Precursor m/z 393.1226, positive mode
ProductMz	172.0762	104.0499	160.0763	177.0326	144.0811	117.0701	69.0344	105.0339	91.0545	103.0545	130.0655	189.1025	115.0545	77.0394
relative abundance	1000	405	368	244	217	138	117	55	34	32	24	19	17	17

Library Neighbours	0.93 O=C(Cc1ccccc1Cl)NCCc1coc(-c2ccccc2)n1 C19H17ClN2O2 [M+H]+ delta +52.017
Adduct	[M+H]+
Formula	C20H16F4N2O2
Smiles	O=C(Cc1ccc(F)cc1C(F)(F)F)NCCc1coc(-c2ccccc2)n1
Name	2-[4-fluoro-2-(trifluoromethyl)phenyl]-N-[2-(2-phenyl-1,3-oxazol-4-yl)ethyl]acetamide
Instrument	Bruker timsTOF Pro 2
Collision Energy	40 eV
Ccs	181.3
